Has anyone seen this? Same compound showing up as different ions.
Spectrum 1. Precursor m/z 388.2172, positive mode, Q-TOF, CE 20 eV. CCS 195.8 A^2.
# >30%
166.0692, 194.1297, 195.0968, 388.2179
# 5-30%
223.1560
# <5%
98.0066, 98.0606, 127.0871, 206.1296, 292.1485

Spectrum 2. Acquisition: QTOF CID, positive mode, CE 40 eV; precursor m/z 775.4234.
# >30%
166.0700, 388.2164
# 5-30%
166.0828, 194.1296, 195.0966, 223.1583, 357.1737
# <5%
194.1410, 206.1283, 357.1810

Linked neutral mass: 387.2099 from 388.2172 as [M+H]+, 387.2081 from 775.4234 as [2M+H]+
Molecular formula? C20H29N5OS
Write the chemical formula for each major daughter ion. from the [M+H]+ precursor, 223.1560 C11H19N4O+, 195.0968 C10H15N2S+, 194.1297 C10H16N3O+, 166.0692 C9H12NS+, 127.0871 C6H11N2O+
Resolved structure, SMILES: Cc1c(C2C(CNCc3cnc(C4CCCC4)s3)CC(=O)N2C)cnn1C
